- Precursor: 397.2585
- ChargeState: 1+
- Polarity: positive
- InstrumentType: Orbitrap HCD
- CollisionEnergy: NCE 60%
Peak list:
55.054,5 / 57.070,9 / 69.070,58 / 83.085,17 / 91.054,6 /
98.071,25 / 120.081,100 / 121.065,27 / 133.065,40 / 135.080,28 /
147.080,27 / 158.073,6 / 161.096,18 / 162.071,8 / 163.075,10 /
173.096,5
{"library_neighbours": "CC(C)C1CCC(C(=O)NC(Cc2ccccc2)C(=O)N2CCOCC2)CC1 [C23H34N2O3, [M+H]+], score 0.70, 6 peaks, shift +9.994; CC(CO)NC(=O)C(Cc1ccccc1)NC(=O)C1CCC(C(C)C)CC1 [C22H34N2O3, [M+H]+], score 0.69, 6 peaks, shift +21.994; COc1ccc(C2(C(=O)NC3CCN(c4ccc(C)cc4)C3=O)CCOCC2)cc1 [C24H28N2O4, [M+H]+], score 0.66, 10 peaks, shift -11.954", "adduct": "[M+H]+", "formula": "C23H32N4O2", "groups": "amide, benzene ring, pyrazole", "smiles": "C1CC(C(=O)NC(Cc2ccccc2)C(=O)Nc2cnn(C)c2)CCC1C(C)C"}
